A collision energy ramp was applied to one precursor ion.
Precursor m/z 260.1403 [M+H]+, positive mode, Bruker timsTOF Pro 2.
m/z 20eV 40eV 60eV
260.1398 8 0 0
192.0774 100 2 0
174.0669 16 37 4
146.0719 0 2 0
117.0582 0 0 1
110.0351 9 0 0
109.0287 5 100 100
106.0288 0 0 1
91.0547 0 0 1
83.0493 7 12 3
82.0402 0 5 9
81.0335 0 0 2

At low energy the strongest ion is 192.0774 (C9H10N3O2+), but at high energy 109.0287 (C6H5O2+) outgrows it.
Give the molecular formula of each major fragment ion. 192.0774 C9H10N3O2+; 174.0669 C9H8N3O+; 109.0287 C6H5O2+; 83.0493 C5H7O+. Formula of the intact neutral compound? C14H17N3O2. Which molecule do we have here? N-(1-cyclopentyl-1H-pyrazol-5-yl)-2-methylfuran-3-carboxamide. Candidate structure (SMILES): C(=O)(Nc1ccnn1C1CCCC1)c1ccoc1C.
